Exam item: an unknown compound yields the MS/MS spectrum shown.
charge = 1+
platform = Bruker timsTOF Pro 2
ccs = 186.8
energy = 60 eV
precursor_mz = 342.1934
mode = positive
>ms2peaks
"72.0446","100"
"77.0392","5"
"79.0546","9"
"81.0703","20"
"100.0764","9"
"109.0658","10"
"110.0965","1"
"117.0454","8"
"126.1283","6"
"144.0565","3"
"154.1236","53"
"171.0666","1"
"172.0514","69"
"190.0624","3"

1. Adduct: [M+H]+
2. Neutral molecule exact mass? 341.1852
3. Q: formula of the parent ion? C18H24N5O2+
4. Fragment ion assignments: 172.0514 C9H6N3O+; 154.1236 C9H16NO+; 72.0446 C3H6NO+
5. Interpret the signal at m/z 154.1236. C9H16NO+
6. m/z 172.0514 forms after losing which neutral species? C9H18N2O
7. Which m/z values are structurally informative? 77.0392 = phenyl
8. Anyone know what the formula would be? C18H23N5O2
9. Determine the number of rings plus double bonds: 10
10. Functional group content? amide, benzene ring
11. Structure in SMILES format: CN(C)C(=O)C1CCCC(NC(=O)c2ncn(-c3ccccc3)n2)C1
